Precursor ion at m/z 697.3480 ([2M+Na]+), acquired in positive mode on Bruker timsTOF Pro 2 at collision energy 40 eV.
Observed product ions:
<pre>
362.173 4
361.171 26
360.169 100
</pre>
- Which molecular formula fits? C20H23N3O2
- Precursor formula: C40H46N6NaO4+
- Interpreted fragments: 360.169 C20H23N3NaO2+
